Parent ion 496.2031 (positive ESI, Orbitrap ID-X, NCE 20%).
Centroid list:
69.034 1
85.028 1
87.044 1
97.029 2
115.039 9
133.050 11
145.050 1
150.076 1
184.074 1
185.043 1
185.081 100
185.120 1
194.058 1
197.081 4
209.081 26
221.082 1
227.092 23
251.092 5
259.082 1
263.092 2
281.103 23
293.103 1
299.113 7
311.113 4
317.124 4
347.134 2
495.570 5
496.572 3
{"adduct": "[M+NH4]+", "formula": "C20H30O13", "smiles": "COc1cc(OC2OC(COC3OCC(O)C(O)C3O)C(O)C(O)C2O)cc(OC)c1OC"}
